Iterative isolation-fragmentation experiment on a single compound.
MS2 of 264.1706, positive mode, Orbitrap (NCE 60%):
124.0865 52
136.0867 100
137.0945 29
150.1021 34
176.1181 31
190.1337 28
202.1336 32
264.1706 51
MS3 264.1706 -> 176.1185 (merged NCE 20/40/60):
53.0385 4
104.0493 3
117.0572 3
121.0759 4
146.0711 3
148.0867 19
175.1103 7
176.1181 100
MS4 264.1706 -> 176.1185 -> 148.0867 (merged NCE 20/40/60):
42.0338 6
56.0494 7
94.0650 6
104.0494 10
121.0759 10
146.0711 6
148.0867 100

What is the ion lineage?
C14H22N3O2+ -(C4H8O2)-> C10H14N3+ -(C2H4)-> C8H10N3+
Q: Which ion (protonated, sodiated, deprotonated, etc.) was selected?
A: [M+H]+
Q: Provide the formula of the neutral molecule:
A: C14H21N3O2
Q: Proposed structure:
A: CCc1cc(N2CCCC(CCC(=O)O)C2)ncn1
